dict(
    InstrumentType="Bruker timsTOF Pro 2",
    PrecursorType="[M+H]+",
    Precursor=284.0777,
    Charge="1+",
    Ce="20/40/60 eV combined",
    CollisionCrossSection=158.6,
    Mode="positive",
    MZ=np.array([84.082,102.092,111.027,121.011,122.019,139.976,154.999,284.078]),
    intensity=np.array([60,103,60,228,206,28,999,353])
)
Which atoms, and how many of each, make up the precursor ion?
C13H18NO2S2+
Key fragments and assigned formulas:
154.999 C7H7S2+, 122.019 C7H6S+, 121.011 C7H5S+, 102.092 C5H12NO+, 84.082 C5H10N+
The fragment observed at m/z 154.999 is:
C7H7S2+
Which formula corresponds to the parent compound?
C13H17NO2S2
What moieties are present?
amide, alcohol, thioether, piperidine, thiophene
What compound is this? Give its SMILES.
O=C(C1SCCc2sccc21)N1CCCC(O)C1
